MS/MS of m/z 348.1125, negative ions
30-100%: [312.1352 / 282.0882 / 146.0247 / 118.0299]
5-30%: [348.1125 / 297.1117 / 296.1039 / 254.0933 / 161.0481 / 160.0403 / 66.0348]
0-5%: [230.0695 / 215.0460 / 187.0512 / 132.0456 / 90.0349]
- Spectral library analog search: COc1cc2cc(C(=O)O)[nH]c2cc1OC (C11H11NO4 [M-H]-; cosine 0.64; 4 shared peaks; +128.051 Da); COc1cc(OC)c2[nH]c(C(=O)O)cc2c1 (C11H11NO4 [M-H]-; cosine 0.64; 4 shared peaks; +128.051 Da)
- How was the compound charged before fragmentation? [M+Cl]-
- Determine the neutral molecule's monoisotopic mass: 313.1426
- Possible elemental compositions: C10H25ClN5O2P (-1.1 ppm), C17H19N3O3 (+1.5 ppm), C14H26ClF2NS (-3.7 ppm), C15H24NO4P (-3.8 ppm), C11H20N7O2P (+4.8 ppm); 17 CHNOPSFCl formulas within 5 ppm
- State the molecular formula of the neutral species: C17H19N3O3
- Which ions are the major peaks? 312.1352 C17H18N3O3-, 297.1117 C16H15N3O3-, 282.0882 C15H12N3O3-, 254.0933 C14H12N3O2-, 118.0299 C7H4NO-
- Neutral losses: ClH (hydrogen chloride) to 312.1352
- Can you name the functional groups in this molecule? amide; methoxy; benzene ring; indole
- Canonical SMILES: COc1cc2cc(C(=O)NCCn3cccc3)[nH]c2cc1OC
- Exam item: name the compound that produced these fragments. 5,6-dimethoxy-N-[2-(1H-pyrrol-1-yl)ethyl]-1H-indole-2-carboxamide
- Instrument: Orbitrap ID-X, MSn scans merged into one pseudo-MS2
- Collision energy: NCE 15/20/40/60 merged
